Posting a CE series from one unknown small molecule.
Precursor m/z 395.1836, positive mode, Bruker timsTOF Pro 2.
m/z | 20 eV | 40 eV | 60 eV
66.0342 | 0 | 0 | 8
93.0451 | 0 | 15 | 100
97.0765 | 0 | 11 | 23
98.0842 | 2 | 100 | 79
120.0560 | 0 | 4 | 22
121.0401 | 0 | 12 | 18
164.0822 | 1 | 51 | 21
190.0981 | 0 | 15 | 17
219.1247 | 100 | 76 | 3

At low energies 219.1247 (C11H15N4O+) dominates the spectrum; 93.0451 (C5H5N2+) does so at high energies.
Adduct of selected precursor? [M+H]+
Formula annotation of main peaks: 219.1247 C11H15N4O+; 190.0981 C10H12N3O+; 164.0822 C8H10N3O+; 121.0401 C6H5N2O+; 120.0560 C6H6N3+; 98.0842 C5H10N2+; 97.0765 C5H9N2+; 93.0451 C5H5N2+
Neutral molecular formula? C20H22N6O3
Structure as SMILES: COc1ccc(-c2noc(CN3CCN(C(=O)c4cnc(C)cn4)CC3)n2)cc1
